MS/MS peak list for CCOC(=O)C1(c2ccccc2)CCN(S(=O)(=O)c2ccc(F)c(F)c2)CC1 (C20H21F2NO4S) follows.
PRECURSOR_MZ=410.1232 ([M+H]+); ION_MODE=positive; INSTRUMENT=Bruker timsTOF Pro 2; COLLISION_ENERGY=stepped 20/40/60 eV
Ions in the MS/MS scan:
91.055 : 14; 113.020 : 43; 131.086 : 57; 176.982 : 59; 206.009 : 11; 232.024 : 24; 336.087 : 100; 410.124 : 17
Ion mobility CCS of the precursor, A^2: 189.5
